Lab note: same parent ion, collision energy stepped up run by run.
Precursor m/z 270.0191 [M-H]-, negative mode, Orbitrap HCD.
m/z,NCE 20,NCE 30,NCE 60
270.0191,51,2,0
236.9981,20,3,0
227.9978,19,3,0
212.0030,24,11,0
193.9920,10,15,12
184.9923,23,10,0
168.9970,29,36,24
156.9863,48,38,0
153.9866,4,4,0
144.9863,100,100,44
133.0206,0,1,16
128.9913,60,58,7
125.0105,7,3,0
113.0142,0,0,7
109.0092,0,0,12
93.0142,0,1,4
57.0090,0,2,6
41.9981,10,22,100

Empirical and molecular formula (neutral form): C9H7ClFN5O2
Elucidated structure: Nc1nonc1C(=Nc1ccc(F)c(Cl)c1)NO
